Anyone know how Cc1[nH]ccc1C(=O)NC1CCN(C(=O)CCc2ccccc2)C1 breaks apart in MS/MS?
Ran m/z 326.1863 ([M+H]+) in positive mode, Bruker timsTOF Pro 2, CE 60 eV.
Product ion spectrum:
<5% at m/z 77.0386 [C6H5+] / 91.0545 [C7H7+].
5-30% at m/z 80.0496 [C5H6N+] / 105.0700 [C8H9+].
>30% at m/z 108.0447 [C6H6NO+].
